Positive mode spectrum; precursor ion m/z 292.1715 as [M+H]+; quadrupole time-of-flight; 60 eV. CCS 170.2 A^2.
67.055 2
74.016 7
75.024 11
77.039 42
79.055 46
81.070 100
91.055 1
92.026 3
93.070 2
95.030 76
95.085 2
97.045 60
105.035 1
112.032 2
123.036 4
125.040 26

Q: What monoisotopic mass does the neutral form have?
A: 291.1635
Q: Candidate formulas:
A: C17H22FNO2 (+2.6 ppm), C10H19F2N7O (+7.9 ppm), C12H25N3O3S (+8.8 ppm); 13 CHNOPSFCl formulas within 10 ppm
Q: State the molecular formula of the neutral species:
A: C17H22FNO2
Q: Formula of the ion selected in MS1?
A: C17H23FNO2+
Q: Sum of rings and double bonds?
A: 7
Q: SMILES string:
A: CC(NC(=O)COc1ccccc1F)C1CC2CCC1C2
